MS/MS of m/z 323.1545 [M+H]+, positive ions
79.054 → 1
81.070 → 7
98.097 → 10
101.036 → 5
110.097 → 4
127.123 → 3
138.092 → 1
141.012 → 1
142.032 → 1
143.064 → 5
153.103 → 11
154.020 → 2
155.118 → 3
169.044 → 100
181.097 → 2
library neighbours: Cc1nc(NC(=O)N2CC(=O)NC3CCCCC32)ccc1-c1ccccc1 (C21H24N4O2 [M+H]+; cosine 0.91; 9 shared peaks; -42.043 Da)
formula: C15H22N4O2S
fragments: 169.044 C7H9N2OS+, 153.103 C8H13N2O+, 98.097 C6H12N+
smiles: CCc1nc(NC(=O)N2CC(=O)NC3CCCCC32)sc1C
instrument: Bruker timsTOF Pro 2
collision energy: 40 eV
ccs: 183.4
